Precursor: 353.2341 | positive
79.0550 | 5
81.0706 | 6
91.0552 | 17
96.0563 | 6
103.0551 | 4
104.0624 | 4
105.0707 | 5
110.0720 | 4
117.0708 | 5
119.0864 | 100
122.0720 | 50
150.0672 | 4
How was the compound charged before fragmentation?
[M+H]+
Neutral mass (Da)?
352.2263
What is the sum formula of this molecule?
C21H28N4O
Precursor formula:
C21H29N4O+
Translate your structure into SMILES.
Cc1ccc(C2(CNC(=O)C3CCc4nncn4C3)CCCC2)c(C)c1
Assigned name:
N-{[1-(2,4-dimethylphenyl)cyclopentyl]methyl}-5H,6H,7H,8H-[1,2,4]triazolo[4,3-a]pyridine-6-carboxamide
Instrument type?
Bruker timsTOF Pro 2
Collision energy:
60 eV
CCS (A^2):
184.0
